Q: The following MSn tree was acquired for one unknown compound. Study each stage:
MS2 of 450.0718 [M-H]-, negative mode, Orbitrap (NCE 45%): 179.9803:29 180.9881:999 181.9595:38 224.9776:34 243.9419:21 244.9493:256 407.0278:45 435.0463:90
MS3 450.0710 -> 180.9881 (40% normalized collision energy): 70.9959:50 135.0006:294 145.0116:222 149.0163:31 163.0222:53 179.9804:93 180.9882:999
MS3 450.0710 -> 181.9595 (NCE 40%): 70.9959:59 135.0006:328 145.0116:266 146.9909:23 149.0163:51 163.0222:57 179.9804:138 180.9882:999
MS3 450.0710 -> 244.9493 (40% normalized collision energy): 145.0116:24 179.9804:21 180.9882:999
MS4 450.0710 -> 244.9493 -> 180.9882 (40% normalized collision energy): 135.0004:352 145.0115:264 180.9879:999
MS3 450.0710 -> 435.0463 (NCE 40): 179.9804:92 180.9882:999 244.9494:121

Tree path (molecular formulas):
C20H21ClN3O3S2- -(C11H15N3O3S)-> C9H6ClS-
C20H21ClN3O3S2- -(CH3)-> C19H18ClN3O3S2-
formula	C20H22ClN3O3S2
smiles	COc1ccc(NS(=O)(=O)c2sc3ccc(Cl)cc3c2C)cc1N1CCNCC1
